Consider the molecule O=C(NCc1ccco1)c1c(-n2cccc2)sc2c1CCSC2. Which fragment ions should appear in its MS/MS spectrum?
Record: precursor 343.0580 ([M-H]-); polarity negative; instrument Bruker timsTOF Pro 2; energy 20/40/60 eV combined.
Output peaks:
{109.0140, 92} {137.0245, 20} {220.0261, 1000}[C11H10NS2-] {221.0420, 154}
CCS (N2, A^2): 181.8
